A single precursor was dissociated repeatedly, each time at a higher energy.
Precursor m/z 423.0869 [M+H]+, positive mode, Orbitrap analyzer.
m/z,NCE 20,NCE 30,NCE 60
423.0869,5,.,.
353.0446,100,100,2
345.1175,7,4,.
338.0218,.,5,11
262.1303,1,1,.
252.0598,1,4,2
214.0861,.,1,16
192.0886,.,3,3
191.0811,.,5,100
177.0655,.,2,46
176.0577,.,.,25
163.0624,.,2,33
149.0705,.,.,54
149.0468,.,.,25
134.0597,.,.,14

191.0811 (C10H11N2O2+) becomes the base peak at high energy, while 353.0446 (C16H15Cl2N2O3+) holds that role at low energy.
Fragmentation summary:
353.0446 C16H15Cl2N2O3+, 214.0861 C13H12NO2+, 191.0811 C10H11N2O2+, 177.0655 C9H9N2O2+, 176.0577 C9H8N2O2+, 149.0705 C8H9N2O+, 134.0597 C8H8NO+
Deduce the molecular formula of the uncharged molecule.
C20H20Cl2N2O4
Can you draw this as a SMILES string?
C1(=O)N(C)c2ccc(NC(=O)COc3ccc(Cl)cc3Cl)cc2OCC1(C)C
